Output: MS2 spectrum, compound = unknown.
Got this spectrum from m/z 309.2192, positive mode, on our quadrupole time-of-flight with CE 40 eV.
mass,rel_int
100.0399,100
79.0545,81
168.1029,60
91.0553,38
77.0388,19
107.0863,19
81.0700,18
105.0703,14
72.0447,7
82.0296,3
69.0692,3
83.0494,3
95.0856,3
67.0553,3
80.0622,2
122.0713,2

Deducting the [M+H]+ adduct from the precursor gives 309.2192 - 1.0073 = 308.2119 Da.
10 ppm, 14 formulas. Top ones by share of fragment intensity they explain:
C15H25FN6 -1.8 ppm, 53%
C17H28N2O3 +6.3 ppm, 99%
C22H28O -6.8 ppm, 53%
C11H29N6O2P +9.6 ppm, 36%
m/z 100.0399 cannot arise from C22H28O, but from C17H28N2O3 it is readily C4H6NO2+.
The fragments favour C17H28N2O3 (+6.3 ppm; RDBE 5).
Product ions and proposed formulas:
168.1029 C9H14NO2+, loss of C8H15NO
107.0863 C8H11+, loss of C9H18N2O3
100.0399 C4H6NO2+, loss of C13H23NO
91.0553 C7H7+, loss of C10H22N2O3
81.0700 C6H9+, loss of C11H20N2O3
79.0545 C6H7+, loss of C11H22N2O3
77.0388 C6H5+, loss of C11H24N2O3
Everything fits O=C(CCC(=O)NC1CCOC(C2CC2)C1)NC1CCCC1, a C17H28N2O3 molecule.
Positional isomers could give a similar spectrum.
